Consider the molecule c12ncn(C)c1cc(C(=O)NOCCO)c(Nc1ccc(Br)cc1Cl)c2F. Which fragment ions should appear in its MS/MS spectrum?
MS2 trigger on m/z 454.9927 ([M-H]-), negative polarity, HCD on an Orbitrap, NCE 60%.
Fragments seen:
78.9183 : 100% = Br-
133.0200 : 15%
161.0147 : 15%
41.9980 : 10% = CNO-
59.0133 : 7% = C2H3O2-
377.9316 : 6%
189.0208 : 6%
149.0386 : 4%
334.9253 : 4%
161.0270 : 2%
